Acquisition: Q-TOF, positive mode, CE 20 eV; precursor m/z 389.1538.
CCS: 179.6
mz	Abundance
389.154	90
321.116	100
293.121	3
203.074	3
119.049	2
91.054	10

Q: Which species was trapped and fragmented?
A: [M+H]+
Q: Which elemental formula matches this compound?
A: C18H18F2N6O2
Q: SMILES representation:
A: O=C(c1ccc(Cn2cccn2)cc1)N1CCn2c(nn(CC(F)F)c2=O)C1
